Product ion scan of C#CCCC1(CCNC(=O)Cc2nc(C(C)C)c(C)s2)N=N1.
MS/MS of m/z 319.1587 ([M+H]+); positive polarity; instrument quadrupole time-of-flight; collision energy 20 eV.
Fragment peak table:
Tall | 154.069 [C8H12NS+],182.064 [C9H12NOS+],291.153 [C16H23N2OS+]
Medium | 77.040 [C6H5+],91.055 [C7H7+],93.071 [C7H9+],181.080 [C9H13N2S+],199.091 [C9H15N2OS+],211.091 [C10H15N2OS+]
Short | 110.097 [C7H12N+],156.085 [C8H14NS+],262.127,273.142 [C16H21N2S+],319.159 [C16H23N4OS+]
